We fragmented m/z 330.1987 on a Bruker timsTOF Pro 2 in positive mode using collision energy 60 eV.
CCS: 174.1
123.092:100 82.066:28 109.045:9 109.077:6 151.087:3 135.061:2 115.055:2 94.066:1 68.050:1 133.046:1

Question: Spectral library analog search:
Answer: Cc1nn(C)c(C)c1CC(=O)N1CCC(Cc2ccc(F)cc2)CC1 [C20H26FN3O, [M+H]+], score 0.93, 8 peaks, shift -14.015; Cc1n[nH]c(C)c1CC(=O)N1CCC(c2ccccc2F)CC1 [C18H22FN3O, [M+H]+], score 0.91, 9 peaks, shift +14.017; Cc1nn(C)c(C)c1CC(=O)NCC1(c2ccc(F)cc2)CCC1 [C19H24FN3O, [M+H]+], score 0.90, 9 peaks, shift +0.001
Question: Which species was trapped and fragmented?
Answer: [M+H]+
Question: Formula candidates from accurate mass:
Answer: C19H24FN3O (+3.3 ppm), C15H30ClF2NO2 (-5.7 ppm), C14H27N5O2S (+8.7 ppm); 24 CHNOPSFCl formulas within 10 ppm
Question: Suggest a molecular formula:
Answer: C19H24FN3O
Question: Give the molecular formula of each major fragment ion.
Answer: 151.087 C8H11N2O+; 109.045 C7H6F+; 82.066 C5H8N+
Question: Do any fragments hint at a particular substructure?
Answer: 109.045 = fluorobenzyl
Question: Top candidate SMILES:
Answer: Cc1nn(C)c(C)c1CC(=O)N1CCCC1Cc1cccc(F)c1
